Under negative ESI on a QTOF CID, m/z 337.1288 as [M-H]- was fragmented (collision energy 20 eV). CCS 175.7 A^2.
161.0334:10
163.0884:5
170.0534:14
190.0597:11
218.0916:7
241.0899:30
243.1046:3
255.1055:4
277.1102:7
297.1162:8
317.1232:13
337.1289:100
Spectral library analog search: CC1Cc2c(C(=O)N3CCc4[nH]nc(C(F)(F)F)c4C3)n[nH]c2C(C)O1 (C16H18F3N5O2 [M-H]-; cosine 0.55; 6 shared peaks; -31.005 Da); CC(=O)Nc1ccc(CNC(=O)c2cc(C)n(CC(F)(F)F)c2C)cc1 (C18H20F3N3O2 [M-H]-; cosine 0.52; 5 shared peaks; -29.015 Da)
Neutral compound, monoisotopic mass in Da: 338.1354
Possible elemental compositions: C17H22O7 (-1.4 ppm), C16H17F3N4O (+1.9 ppm), C13H18N6O5 (+6.5 ppm), C12H24Cl2N6O (-8.2 ppm); 56 CHNOPSFCl formulas within 10 ppm
Formula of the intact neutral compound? C16H17F3N4O
Interpreted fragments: 317.1232 C16H15F2N4O-, 190.0597 C7H7F3N3-, 170.0534 C7H6F2N3-
Assigned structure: O=C(CCN1CCc2[nH]nc(C(F)(F)F)c2C1)Nc1ccccc1
